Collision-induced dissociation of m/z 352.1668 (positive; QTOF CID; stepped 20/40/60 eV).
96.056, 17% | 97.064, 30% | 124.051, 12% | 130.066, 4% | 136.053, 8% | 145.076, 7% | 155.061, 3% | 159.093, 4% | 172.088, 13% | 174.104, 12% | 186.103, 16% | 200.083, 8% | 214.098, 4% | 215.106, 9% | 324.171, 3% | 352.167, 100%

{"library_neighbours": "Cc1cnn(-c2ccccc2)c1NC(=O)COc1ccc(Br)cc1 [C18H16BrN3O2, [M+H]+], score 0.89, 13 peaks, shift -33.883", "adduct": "[M+H]+", "neutral_mass": "351.1583", "formula": "C20H21N3O3", "fragments": "186.103 C11H12N3+; 97.064 C6H9O+; 96.056 C4H6N3+", "rdbe": "12", "smiles": "c1(C)cnn(-c2ccccc2)c1NC(=O)COc1ccc(C)cc1OC", "name": "2-(2-methoxy-4-methylphenoxy)-N-(4-methyl-1-phenyl-1H-pyrazol-5-yl)acetamide"}
